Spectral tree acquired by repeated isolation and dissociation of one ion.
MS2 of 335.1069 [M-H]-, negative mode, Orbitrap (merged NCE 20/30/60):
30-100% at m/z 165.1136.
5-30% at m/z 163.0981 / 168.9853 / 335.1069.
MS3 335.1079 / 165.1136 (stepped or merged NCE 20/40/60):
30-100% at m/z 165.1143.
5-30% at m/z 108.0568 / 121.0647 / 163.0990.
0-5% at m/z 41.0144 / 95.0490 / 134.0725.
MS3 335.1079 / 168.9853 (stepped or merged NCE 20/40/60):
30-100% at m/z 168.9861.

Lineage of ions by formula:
C16H17ClFN4O-, minus C8H4ClFO gives C8H13N4-
formula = C16H18ClFN4O
smiles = Cc1nc(C2CCN(C(=O)Cc3c(F)cccc3Cl)CC2)n[nH]1
name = 2-(2-CHLORO-6-FLUOROPHENYL)-1-[4-(5-METHYL-4H-1,2,4-TRIAZOL-3-YL)PIPERIDIN-1-YL]ETHAN-1-ONE
